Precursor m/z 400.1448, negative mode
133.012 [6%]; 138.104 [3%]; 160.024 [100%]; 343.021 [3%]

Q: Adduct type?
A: [M+HCOO]-
Q: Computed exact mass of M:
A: 355.1467
Q: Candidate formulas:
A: C18H21N5OS (-0.2 ppm), C10H25N7O3S2 (+1.6 ppm), C15H19F6N3 (-4.8 ppm), C12H26ClN5O3S (+5.9 ppm), C10H22FN7O4S (+7.9 ppm); 55 CHNOPSFCl formulas within 10 ppm
Q: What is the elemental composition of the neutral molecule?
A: C18H21N5OS
Q: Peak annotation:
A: 160.024 C9H6NS-
Q: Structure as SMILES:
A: Cc1c(C(C)NC(=O)NCc2nc(-c3ccccc3)cs2)cnn1C
Q: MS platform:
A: Bruker timsTOF Pro 2
Q: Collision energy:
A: 40 eV
Q: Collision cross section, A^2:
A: 207.4
